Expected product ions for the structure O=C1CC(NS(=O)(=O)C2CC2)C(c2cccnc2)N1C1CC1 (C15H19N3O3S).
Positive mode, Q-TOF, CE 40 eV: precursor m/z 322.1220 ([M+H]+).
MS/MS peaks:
No.|mass|intensity (%)|Annotation
1|117.057|34|C8H7N+
2|118.053|36|C7H6N2+
3|118.065|100|C8H8N+
4|119.063|53|
5|131.061|31|C8H7N2+
6|132.068|44|C8H8N2+
7|133.077|64|C8H9N2+
8|146.072|79|C8H8N3+
9|147.092|38|C9H11N2+
10|160.063|40|C9H8N2O+
11|161.071|32|C9H9N2O+
12|173.108|56|C11H13N2+
